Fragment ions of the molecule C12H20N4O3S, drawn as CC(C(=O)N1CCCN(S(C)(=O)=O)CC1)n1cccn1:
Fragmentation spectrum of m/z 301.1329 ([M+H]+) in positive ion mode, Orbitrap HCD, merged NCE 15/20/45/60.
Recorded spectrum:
# Large, >30%
301.1330 95.0601
# Medium, 5-30%
233.0956 179.0849 101.1070 98.0836 68.0492 55.0176
